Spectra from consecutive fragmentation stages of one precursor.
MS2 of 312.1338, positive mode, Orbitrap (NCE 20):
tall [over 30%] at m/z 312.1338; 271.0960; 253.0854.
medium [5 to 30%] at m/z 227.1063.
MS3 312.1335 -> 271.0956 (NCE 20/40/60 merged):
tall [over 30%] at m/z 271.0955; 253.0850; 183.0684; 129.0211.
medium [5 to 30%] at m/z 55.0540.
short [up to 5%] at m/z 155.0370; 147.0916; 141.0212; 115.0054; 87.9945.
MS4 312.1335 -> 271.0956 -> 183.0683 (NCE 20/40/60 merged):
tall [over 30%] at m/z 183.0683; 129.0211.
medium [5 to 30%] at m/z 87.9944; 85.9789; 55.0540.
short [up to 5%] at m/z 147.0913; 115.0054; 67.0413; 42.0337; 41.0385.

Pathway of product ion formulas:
C12H19ClN7O+ -(C3H5)-> C9H14ClN7O+
Question: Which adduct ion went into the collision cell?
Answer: [M+H]+
Question: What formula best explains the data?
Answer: C12H18ClN7O
Question: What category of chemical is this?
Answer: Diazines / Pyrazines
Question: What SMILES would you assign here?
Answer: NC(N)=NC(=O)c1nc(Cl)c(N2CCCCCC2)nc1N
Question: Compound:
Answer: n,n-hexamethyleneamiloride
